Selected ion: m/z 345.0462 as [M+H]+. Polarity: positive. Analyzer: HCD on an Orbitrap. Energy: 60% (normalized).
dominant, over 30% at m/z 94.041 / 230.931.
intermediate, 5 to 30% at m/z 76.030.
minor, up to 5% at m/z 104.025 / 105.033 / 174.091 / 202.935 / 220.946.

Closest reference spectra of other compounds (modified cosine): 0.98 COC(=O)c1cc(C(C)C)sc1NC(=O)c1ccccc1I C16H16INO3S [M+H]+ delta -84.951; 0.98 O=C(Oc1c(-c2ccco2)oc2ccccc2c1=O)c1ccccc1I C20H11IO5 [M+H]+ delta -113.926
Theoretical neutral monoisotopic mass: 344.0386
State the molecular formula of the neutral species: C13H17IN2O
Exercise: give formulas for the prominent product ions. 230.931 C7H4IO+; 104.025 C7H4O+; 76.030 C6H4+
Key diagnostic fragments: 105.033 = benzoyl
functional_groups: amide; tertiary amine; benzene ring; piperazine
Propose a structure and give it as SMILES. CCN1CCN(C(=O)c2ccccc2I)CC1
